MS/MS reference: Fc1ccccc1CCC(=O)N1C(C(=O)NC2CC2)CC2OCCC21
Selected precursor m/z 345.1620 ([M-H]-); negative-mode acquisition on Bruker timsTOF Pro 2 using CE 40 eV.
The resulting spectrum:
80.051(3) = C5H6N-
82.029(3) = C4H4NO-
94.066(3) = C6H8N-
95.031(3) = C6H4F-
108.046(3) = C6H6NO-
110.061(6) = C6H8NO-
116.051(3)
119.049(3) = C8H7O-
121.044(2) = C8H6F-
125.072(3) = C6H9N2O-
130.066(2) = C9H8N-
137.072(8) = C7H9N2O-
146.061(10) = C9H8NO-
147.045(22) = C9H7O2-
165.104(100) = C9H13N2O-
170.097(4) = C12H12N-
177.104(11)
194.099(5) = C11H13FNO-
195.114(84) = C10H15N2O2-
212.107(7) = C14H14NO-
